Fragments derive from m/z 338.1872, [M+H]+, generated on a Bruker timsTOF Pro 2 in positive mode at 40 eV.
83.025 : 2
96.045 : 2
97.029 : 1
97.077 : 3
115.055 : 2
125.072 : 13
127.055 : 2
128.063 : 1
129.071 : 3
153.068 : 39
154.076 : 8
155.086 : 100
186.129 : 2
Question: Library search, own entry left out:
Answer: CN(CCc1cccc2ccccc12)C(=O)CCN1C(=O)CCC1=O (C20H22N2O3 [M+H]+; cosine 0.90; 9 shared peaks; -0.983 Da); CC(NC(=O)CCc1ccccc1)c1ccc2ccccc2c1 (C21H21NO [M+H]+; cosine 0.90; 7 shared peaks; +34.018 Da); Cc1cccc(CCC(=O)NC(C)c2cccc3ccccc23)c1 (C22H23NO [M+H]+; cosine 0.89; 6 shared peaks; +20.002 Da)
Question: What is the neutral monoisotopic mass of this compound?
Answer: 337.1790
Question: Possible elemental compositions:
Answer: C13H23N9S (+0.6 ppm), C20H23N3O2 (+2.7 ppm), C17H27N3O2S (-7.3 ppm), C13H28FN5S2 (+8.6 ppm); 30 CHNOPSFCl formulas within 10 ppm
Question: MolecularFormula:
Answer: C20H23N3O2
Question: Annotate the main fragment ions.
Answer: 155.086 C12H11+; 154.076 C7H10N2O2+; 153.068 C7H9N2O2+; 125.072 C6H9N2O+; 97.077 C5H9N2+
Question: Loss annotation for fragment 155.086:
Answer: C8H13N3O2
Question: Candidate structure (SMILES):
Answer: Cc1noc(CCCC(=O)N(C)CCc2cccc3ccccc23)n1
